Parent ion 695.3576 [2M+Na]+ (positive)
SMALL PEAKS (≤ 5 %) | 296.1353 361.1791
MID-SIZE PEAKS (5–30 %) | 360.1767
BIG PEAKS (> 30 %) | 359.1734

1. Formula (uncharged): C21H24N2O2
2. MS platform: Bruker timsTOF Pro 2
3. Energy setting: 40 eV
4. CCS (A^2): 266.8
